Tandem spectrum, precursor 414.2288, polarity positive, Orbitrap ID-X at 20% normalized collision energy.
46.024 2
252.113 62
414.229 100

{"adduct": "[M+H]+", "neutral_mass": "413.2216", "formula": "C25H27N5O", "fragments": "252.113 C15H14N3O+", "rdbe": "15", "groups": "amide; aniline nitrogen; benzene ring; piperazine; pyrrolidine", "smiles": "c1cnc(-c2cccc(C(=O)N3CCN(c4ccccc4)CC3)c2)c(N2CCCC2)n1", "name": "2-[3-(4-PHENYLPIPERAZINE-1-CARBONYL)PHENYL]-3-(PYRROLIDIN-1-YL)PYRAZINE"}
